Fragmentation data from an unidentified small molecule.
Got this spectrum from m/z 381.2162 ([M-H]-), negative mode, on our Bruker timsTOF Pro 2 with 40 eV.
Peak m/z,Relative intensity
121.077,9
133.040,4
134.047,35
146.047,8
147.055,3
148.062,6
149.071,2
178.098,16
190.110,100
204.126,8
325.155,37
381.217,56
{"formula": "C19H26N8O", "smiles": "CN1C(=O)CC(CNc2ncnc3c2cnn3C(C)(C)C)C1c1cnn(C)c1"}
